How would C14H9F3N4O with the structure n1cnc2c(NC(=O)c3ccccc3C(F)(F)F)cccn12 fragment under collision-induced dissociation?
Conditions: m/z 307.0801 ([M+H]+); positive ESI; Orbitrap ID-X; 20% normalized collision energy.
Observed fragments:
-----
173.021 <22>
265.072 <3>
267.068 <19>
289.070 <85>
307.080 <100>
-----
